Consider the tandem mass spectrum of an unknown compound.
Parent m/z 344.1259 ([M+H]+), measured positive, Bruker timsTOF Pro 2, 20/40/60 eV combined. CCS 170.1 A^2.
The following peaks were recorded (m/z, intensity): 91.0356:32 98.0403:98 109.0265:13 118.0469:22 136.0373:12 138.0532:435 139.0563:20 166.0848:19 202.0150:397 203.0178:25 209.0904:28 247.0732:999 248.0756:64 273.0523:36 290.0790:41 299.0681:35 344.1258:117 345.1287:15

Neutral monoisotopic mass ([M+H]+): 344.1259 - 1.0073 = 343.1186 Da
Candidates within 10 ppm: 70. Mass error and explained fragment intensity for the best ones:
C15H22FN3OS2 -0.6 ppm, 97%
C14H18FN3O6 +1.9 ppm, 96%
C12H20F3N3O3S +2.6 ppm, 99%
m/z 91.0356 fits C12H20F3N3O3S (as C4H5F2+) and rules out C15H22FN3OS2.
Note: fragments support C12H20F3N3O3S best. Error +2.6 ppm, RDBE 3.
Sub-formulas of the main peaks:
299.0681 C10H14F3N2O3S+, loss of dimethylamine or ethylamine (C2H7N)
290.0790 C8H15F3N3O3S+, loss of C4H6
273.0523 C8H12F3N2O3S+, loss of C4H9N
247.0732 C7H14F3N2O2S+, loss of C5H7NO
202.0150 C5H7F3NO2S+, loss of C7H14N2O
138.0532 C5H7F3N+, loss of C7H14N2O3S
91.0356 C4H5F2+, loss of C8H16FN3O3S
Compound: O=C(NC1CCC1)N1CC(C(F)(F)F)C(S(=O)(=O)N(C)C)C1; Formula: C12H20F3N3O3S
